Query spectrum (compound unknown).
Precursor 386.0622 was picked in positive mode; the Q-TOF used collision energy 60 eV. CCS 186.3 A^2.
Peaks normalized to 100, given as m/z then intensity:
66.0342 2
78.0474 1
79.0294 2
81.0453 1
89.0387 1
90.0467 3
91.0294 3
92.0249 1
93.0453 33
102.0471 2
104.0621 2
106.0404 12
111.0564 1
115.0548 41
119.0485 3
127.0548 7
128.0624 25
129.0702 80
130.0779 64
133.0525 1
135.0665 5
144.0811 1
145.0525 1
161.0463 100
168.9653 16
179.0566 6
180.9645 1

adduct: [M+H]+
formula: C17H16BrN5O
smiles: Cc1cnc2nc(C(=O)N3CCC(c4cccc(Br)c4)C3)nn2c1
